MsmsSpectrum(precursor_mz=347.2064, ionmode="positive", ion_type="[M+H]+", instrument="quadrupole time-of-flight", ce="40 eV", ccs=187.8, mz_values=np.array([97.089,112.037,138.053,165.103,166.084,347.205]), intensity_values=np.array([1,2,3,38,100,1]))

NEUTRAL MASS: 346.1980
CANDIDATE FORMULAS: C16H25F3N4O (+3.1 ppm), C19H24F2N4 (+6.4 ppm), C17H31ClN2O3 (-9.2 ppm); 30 CHNOPSFCl formulas within 10 ppm
FORMULA: C16H25F3N4O
FRAGMENTS: 166.084 C7H11F3N+; 165.103 C9H13N2O+
SMILES: FC(F)(F)C1CCC(NC(=O)c2cc(C(C)(C)C)nn2C)CN1C
